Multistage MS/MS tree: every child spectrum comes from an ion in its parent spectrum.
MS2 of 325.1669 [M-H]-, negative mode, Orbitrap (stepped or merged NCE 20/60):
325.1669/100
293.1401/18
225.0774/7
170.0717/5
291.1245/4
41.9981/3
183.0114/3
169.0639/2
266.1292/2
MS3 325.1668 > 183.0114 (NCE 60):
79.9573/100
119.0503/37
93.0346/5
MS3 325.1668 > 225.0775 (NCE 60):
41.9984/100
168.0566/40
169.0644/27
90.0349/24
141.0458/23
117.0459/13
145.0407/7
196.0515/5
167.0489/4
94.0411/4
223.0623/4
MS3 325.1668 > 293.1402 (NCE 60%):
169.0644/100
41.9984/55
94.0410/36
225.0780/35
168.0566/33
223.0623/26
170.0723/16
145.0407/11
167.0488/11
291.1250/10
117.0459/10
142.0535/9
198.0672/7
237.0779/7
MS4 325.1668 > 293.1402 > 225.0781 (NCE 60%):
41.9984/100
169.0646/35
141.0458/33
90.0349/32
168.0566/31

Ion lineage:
C18H21N4O2- -(C6H12O)-> C12H9N4O-
C18H21N4O2- -(CH4O)-> C17H17N4O- -(C5H8)-> C12H9N4O-
1. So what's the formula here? C18H22N4O2
2. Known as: N-[3-(4-methoxy-4-methylpiperidine-1-carbonyl)phenyl]pyrazin-2-amine
3. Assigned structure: COC1(C)CCN(C(=O)c2cccc(Nc3cnccn3)c2)CC1
